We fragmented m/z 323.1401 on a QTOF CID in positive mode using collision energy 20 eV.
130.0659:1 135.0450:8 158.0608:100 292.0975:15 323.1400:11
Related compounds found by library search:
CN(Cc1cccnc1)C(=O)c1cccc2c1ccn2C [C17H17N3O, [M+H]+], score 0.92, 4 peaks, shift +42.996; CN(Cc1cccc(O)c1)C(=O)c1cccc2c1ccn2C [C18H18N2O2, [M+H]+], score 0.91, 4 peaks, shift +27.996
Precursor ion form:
[M+H]+
Formulas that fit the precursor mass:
C16H19FN2O4 (-0.2 ppm), C19H18N2O3 (+3.4 ppm), C16H22N2O3S (-7.1 ppm), C14H18F4N2O2 (+7.4 ppm), C12H23FN4OS2 (+9.6 ppm); 46 CHNOPSFCl formulas within 10 ppm
Which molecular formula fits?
C19H18N2O3
Which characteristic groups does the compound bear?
amide, methoxy, benzene ring, pyridine
Q: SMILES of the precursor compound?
COc1cccc(C(=O)N(C)Cc2cc3ccccc3[nH]c2=O)c1
Which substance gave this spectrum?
3-methoxy-N-methyl-N-[(2-oxo-1,2-dihydroquinolin-3-yl)methyl]benzamide
